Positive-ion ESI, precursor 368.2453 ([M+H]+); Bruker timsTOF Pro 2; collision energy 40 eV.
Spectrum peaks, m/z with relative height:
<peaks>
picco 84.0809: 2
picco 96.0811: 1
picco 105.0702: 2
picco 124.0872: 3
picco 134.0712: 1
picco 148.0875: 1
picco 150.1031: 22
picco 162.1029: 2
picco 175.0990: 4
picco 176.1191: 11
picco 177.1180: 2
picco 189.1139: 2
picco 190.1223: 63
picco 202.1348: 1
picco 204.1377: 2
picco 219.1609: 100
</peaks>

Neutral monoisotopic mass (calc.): 367.2372. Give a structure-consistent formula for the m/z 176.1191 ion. C10H14N3+. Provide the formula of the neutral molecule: C21H29N5O. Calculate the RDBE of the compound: 10. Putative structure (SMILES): Cc1ccccc1CNC(=O)C(C)N1CCN(c2cc(C3CC3)n[nH]2)CC1.
